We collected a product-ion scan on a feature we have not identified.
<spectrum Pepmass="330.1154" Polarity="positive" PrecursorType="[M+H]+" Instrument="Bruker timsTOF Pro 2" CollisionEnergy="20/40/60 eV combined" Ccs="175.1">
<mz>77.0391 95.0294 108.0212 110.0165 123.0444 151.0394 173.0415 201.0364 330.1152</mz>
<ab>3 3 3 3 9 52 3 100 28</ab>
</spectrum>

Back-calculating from [M+H]+, 330.1154 - 1.0073 yields a neutral mass of 329.1081 Da.
Mass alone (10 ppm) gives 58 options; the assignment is C15H17F2NO5, error +2.0 ppm, RDBE 7.
Explained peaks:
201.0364 C9H7F2O3+, loss of C6H11NO2
151.0394 C8H7O3+, loss of C7H11F2NO2
123.0444 C7H7O2+, loss of C8H11F2NO3
Fragment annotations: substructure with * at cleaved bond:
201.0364 *C(=O)c1ccc(OC(F)F)c(OC)c1
151.0394 *Oc1ccc(C(*)=O)cc1OC
123.0444 *Oc1ccc(*)cc1OC
Confirmed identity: 1-[4-(difluoromethoxy)-3-methoxybenzoyl]piperidine-4-carboxylic acid, C15H17F2NO5, COc1cc(C(=O)N2CCC(C(=O)O)CC2)ccc1OC(F)F
